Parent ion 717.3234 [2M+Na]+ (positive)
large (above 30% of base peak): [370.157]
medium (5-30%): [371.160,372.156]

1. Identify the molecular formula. C18H25N3O2S
2. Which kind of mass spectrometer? Bruker timsTOF Pro 2
3. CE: 20/40/60 eV combined
4. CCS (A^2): 257.4
